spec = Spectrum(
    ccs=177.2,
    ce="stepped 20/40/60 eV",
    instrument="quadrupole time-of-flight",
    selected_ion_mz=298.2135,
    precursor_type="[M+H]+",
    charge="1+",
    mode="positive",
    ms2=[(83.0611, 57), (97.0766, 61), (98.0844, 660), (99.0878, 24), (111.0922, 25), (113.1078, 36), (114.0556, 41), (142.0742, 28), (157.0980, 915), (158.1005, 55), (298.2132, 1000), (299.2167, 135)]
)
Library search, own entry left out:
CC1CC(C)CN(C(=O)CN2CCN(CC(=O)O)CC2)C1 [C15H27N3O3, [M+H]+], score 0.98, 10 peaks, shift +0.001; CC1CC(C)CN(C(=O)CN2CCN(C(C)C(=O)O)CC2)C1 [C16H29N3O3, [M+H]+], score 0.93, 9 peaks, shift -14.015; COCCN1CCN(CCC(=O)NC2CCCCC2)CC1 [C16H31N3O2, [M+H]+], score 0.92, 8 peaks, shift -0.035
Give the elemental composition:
C15H27N3O3
Ion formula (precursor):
C15H28N3O3+
Assign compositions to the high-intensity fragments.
157.0980 C7H13N2O2+; 114.0556 C5H8NO2+; 113.1078 C6H13N2+; 98.0844 C5H10N2+; 97.0766 C5H9N2+; 83.0611 C4H7N2+
Output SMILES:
CN(C(=O)CN1CCN(CC(=O)O)CC1)C1CCCCC1
What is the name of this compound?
2-(4-{[cyclohexyl(methyl)carbamoyl]methyl}piperazin-1-yl)acetic acid
